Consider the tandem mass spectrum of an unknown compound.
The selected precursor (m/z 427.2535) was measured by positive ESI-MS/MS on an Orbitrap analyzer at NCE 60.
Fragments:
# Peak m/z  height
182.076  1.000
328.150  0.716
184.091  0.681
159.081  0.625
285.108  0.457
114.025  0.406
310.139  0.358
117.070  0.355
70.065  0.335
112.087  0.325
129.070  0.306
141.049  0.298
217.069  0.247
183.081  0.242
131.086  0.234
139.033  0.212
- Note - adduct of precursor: [M+H]+
- What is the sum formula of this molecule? C24H34N4OS
- Write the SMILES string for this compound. CC1CCN(Cc2csc(N3CCN(C(=O)CCCc4ccccc4)CC3)n2)CC1
- Compound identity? 1-(4-{4-[(4-METHYLPIPERIDIN-1-YL)METHYL]-1,3-THIAZOL-2-YL}PIPERAZIN-1-YL)-4-PHENYLBUTAN-1-ONE
